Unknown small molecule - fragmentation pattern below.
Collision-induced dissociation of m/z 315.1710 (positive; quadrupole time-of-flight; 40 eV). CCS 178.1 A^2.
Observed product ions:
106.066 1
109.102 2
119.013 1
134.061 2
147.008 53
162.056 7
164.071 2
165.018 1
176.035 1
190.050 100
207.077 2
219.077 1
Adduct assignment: [M+H]+
What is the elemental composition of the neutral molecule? C18H22N2O3
Connectivity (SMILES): O=C1NCCOc2ccc(C(=O)N3CCC3C3CCCC3)cc21
State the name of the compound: 7-(2-cyclopentylazetidine-1-carbonyl)-2,3,4,5-tetrahydro-1,4-benzoxazepin-5-one
